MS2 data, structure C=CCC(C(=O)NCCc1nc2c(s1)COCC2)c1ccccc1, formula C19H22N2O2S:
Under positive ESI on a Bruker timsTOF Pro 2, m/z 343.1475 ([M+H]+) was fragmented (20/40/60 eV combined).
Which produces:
intense [> 30 %]: 131.0862 138.0379 168.0485 343.1484
moderate [5–30 %]: 91.0551 156.0485 185.0750
